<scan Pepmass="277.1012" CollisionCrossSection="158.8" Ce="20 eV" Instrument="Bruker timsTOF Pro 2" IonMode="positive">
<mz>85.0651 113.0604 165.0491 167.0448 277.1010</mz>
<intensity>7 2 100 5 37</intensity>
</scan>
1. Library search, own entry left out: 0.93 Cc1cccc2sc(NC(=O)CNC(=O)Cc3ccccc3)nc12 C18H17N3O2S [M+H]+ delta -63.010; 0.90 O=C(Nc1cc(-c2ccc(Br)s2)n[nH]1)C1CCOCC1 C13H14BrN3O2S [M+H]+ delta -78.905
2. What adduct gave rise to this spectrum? [M+H]+
3. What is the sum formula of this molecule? C14H16N2O2S
4. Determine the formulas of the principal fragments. 165.0491 C8H9N2S+, 85.0651 C5H9O+
5. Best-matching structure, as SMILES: Cn1c(=NC(=O)C2CCOCC2)sc2ccccc21
